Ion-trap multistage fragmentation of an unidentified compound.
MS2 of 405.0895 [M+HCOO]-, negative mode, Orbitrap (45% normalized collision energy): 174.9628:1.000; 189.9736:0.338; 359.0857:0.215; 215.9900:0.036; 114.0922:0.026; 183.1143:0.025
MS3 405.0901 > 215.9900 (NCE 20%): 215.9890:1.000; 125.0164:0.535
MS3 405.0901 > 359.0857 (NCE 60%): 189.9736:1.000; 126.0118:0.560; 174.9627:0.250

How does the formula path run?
C16H22ClN2O6S- -(C8H15NO4)-> C8H7ClNO2S-
C16H22ClN2O6S- -(CH2O2)-> C15H20ClN2O4S-
FORMULA: C15H21ClN2O4S
SMILES: CC(NS(=O)(=O)c1ccc(Cl)cc1)C(=O)NCC1(O)CCCC1
